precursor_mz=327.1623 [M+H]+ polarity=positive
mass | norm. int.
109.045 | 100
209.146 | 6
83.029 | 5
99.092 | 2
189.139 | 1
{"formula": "C18H19FN4O", "fragments": "209.146 C12H18FN2+; 109.045 C7H6F+", "smiles": "CC1CN(Cc2ccc(F)cc2)CCN1C(=O)c1cc(C#N)c[nH]1", "instrument": "Bruker timsTOF Pro 2", "collision_energy": "40 eV", "ccs": "187.3"}
